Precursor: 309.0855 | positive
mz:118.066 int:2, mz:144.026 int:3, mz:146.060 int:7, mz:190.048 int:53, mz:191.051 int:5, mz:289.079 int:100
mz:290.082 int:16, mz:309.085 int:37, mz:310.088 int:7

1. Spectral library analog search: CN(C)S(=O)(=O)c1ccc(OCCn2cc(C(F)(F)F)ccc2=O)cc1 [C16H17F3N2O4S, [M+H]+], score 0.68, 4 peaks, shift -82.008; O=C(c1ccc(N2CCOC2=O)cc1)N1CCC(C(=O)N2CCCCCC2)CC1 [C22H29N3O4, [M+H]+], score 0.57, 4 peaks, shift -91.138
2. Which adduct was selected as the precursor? [M+H]+
3. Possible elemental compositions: C9H17Cl2F3N4 (0.0 ppm), C15H11F3N2O2 (+3.1 ppm), C18H10F2N2O (+6.8 ppm); 65 CHNOPSFCl formulas within 10 ppm
4. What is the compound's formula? C15H11F3N2O2
5. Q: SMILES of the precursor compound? N#Cc1cccc(OCCn2cccc(C(F)(F)F)c2=O)c1
6. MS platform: Bruker timsTOF Pro 2
7. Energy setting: 20 eV
8. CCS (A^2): 167.2
